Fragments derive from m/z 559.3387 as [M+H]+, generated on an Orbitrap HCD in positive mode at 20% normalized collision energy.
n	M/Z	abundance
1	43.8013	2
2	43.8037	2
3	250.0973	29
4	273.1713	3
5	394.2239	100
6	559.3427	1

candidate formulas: C32H42N6O3 (-0.7 ppm), C19H44ClF5N10O (+1.1 ppm), C34H45F3O3 (-1.2 ppm), C31H49ClF2O4 (+4.8 ppm); 106 CHNOPSFCl formulas within 5 ppm
formula: C32H42N6O3
smiles: Cc1ccc(CCCO)c(NCc2ccc3nc(NCCCN4CCOCC4)n(Cc4nc(C)ccc4O)c3c2)c1
